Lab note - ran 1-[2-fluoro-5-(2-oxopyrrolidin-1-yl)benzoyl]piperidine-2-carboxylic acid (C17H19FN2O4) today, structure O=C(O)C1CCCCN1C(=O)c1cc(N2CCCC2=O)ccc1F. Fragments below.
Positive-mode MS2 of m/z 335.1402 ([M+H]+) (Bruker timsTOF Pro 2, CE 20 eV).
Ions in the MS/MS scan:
206.0616;100, 289.1350;71, 335.1401;20, 84.0814;6,
317.1295;5
CCS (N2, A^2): 174.5
